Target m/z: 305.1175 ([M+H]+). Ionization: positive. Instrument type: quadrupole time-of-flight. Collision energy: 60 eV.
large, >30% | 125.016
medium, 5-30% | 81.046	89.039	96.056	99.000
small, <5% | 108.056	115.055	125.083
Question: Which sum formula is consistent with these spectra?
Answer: C15H17ClN4O
Question: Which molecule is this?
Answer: N-[(4-aminopyrimidin-2-yl)methyl]-3-(2-chlorophenyl)-2-methylpropanamide
Question: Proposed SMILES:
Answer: CC(Cc1ccccc1Cl)C(=O)NCc1nccc(N)n1
